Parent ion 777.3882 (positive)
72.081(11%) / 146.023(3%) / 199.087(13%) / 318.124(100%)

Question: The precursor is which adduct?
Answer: [2M+H]+
Question: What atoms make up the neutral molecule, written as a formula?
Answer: C23H24N4O2
Question: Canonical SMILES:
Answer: Cc1cc(C)n(-c2ccc(C(=O)Nc3ccccc3C(=O)N3CCCC3)cc2)n1
Question: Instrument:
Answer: Bruker timsTOF Pro 2
Question: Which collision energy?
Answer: 60 eV
Question: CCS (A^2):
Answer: 276.5
